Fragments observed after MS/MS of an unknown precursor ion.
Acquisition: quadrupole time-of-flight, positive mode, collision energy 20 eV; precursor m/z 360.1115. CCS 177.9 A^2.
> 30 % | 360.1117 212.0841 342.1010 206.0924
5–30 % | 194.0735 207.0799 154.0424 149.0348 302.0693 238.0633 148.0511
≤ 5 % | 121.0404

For [M+H]+ the neutral molecule weighs 360.1115 - 1.0073 = 359.1042.
91 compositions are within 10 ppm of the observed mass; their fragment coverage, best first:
C13H15F2N5O5 +0.3 ppm, 100%
C18H18ClN3O3 +1.5 ppm, 100%
C17H18N3O4P +2.0 ppm, 100%
C16H17N5O3S -2.7 ppm, 100%
The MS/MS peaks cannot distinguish C18H18ClN3O3 from C13H15F2N5O5. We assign C18H18ClN3O3 (+1.5 ppm error, RDBE 11).
Proposed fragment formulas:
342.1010 C18H17ClN3O2+, loss of water (H2O)
302.0693 C15H13ClN3O2+, loss of C3H6O
238.0633 C12H13ClNO2+, loss of C6H6N2O
212.0841 C11H15ClNO+, loss of C7H4N2O2
206.0924 C10H12N3O2+, loss of C8H7ClO
194.0735 C11H13ClN+, loss of C7H6N2O3
154.0424 C8H9ClN+, loss of C10H10N2O3
149.0348 C7H5N2O2+, loss of C11H14ClNO
148.0511 C7H6N3O+, loss of C11H13ClO2
Fragments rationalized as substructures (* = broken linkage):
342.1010 *CC(C)N(CC(*)c1ccccc1Cl)C(=O)Cc1noc(C)c1C#N
302.0693 *C(CN(*)C(=O)Cc1noc(C)c1C#N)c1ccccc1Cl
238.0633 *C(=O)N1CC(c2ccccc2Cl)OCC1C
212.0841 *N1CC(c2ccccc2Cl)OCC1C
Our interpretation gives 3-{2-[2-(2-chlorophenyl)-5-methylmorpholin-4-yl]-2-oxoethyl}-5-methyl-1,2-oxazole-4-carbonitrile (C18H18ClN3O3): Cc1onc(CC(=O)N2CC(c3ccccc3Cl)OCC2C)c1C#N
